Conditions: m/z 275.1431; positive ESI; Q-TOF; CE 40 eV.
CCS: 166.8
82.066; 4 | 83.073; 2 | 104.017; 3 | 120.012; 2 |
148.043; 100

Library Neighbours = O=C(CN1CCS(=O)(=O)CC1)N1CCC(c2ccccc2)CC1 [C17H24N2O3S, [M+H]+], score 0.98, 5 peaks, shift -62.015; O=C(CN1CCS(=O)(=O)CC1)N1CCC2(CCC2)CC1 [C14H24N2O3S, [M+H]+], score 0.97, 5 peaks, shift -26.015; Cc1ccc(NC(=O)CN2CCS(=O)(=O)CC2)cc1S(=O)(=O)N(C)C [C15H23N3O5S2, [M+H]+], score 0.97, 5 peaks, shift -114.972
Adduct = [M+H]+
Candidate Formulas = C20H18O (+0.2 ppm), C12H19F5O (+0.8 ppm), C7H17F3N6O2 (-2.5 ppm), C12H22N2O3S (+2.6 ppm); 17 CHNOPSFCl formulas within 10 ppm
Formula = C12H22N2O3S
Precursor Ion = C12H23N2O3S+
Fragments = 148.043 C5H10NO2S+, 104.017 C3H6NOS+, 82.066 C5H8N+
Smiles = CN(C(=O)CN1CCS(=O)(=O)CC1)C1CC1(C)C
